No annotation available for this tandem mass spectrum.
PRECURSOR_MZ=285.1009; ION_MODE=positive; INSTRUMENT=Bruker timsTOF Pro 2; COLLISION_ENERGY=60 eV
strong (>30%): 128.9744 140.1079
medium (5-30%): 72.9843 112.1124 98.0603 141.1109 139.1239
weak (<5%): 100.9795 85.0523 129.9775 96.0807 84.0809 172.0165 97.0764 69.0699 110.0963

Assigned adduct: [M+H]+. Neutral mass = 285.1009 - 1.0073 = 284.0936 Da.
Accurate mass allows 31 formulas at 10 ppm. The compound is C13H17ClN2O3 (+3.0 ppm, 6 rings plus double bonds).
The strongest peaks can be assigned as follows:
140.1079 C8H14NO+, loss of C5H4ClNO2
128.9744 C5H2ClO2+, loss of C8H16N2O
112.1124 C7H14N+, loss of C6H4ClNO3
98.0603 C5H8NO+, loss of C8H10ClNO2
72.9843 C3H2Cl+, loss of C10H16N2O3
Observed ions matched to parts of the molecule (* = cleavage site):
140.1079 *CCN1CCCCCC1=O
128.9744 *C(=O)c1ccc(Cl)o1
Output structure O=C(NCCN1CCCCCC1=O)c1ccc(Cl)o1, formula C13H17ClN2O3.
